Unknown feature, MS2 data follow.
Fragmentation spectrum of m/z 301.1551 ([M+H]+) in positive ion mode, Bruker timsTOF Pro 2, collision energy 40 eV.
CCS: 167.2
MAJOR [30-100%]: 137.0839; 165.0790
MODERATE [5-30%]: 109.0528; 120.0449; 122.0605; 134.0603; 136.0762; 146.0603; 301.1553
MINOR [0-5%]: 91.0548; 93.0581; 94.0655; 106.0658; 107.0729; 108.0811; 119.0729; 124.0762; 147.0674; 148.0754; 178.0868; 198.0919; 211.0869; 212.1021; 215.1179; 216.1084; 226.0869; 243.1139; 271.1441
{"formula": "C17H20N2O3", "groups": "alcohol; methoxy; aniline nitrogen; benzene ring; pyridine", "name": "{4-[(4-methoxy-6-methylpyridin-2-yl)methyl]-3,4-dihydro-2H-1,4-benzoxazin-2-yl}methanol", "smiles": "c1(CN2CC(CO)Oc3ccccc32)cc(OC)cc(C)n1"}
